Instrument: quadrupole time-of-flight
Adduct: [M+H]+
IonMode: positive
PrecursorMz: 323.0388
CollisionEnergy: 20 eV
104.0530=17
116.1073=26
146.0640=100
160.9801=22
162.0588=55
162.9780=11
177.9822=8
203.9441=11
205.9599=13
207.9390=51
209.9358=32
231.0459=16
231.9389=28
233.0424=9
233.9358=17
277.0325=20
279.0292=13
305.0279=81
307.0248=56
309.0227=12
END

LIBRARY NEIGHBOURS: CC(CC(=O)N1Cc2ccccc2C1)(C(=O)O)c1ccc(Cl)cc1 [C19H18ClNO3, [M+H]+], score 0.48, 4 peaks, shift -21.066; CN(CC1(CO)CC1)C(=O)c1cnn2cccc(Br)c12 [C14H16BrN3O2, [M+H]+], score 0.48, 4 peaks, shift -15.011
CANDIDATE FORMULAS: C12H16Cl2N2O2S (+1.8 ppm), C11H16ClN2O3PS (+2.3 ppm), C8H8F2N6O4S (+6.0 ppm); 102 CHNOPSFCl formulas within 10 ppm
FORMULA: C12H16Cl2N2O2S
PRECURSOR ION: C12H17Cl2N2O2S+
FRAGMENTS: 305.0279 C12H15Cl2N2OS+; 162.0588 C6H12NO2S+; 146.0640 C6H12NOS+
RDBE: 5
SMILES: CCN(CC)C(=O)CS(=O)Cc1ncc(Cl)cc1Cl
